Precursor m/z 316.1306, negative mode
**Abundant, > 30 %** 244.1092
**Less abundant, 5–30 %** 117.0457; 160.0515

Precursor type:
[M-H]-
State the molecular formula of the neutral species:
C16H19N3O4
Key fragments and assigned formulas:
244.1092 C13H14N3O2-, 160.0515 C8H6N3O-, 117.0457 C7H5N2-
Functional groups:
carboxylic acid; amide; benzene ring; pyrazole
2D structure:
O=C(O)CCN(CC1CCCO1)C(=O)c1ccc2[nH]ncc2c1
Instrument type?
Orbitrap ID-X
Energy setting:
30% (normalized)
